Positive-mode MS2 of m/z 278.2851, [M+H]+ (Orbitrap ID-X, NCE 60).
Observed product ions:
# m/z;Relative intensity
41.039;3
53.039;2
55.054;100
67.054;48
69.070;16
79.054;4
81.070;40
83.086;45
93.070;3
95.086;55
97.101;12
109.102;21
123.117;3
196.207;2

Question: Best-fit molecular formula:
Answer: C19H35N
Question: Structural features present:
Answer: secondary amine; piperidine
Question: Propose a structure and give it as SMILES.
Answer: C1CCC(C(CC2CCCCN2)C2CCCCC2)CC1
Question: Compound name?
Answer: Perhexiline
